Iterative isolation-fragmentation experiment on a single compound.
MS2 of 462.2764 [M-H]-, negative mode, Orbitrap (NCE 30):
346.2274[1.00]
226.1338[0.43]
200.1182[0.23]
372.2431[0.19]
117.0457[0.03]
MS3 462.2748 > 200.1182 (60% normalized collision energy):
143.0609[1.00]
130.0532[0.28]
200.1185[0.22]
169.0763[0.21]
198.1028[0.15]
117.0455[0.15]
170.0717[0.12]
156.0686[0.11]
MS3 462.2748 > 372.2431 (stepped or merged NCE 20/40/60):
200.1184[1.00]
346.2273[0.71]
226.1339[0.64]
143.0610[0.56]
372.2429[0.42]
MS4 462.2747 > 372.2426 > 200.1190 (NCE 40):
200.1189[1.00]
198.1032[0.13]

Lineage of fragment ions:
C28H36N3O3- -(C16H22O3)-> C12H14N3-
C28H36N3O3- -(C3H6O3)-> C25H30N3- -(C13H16)-> C12H14N3-
Question: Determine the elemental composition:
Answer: C28H37N3O3
Question: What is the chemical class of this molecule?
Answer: Organoheterocyclic compounds > Benzimidazoles
Question: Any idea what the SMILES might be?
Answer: CCOCCn1c(C2CCN(CCc3ccc(C(C)(C)C(=O)O)cc3)CC2)nc2ccccc21
Question: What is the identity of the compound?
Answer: Bilastine
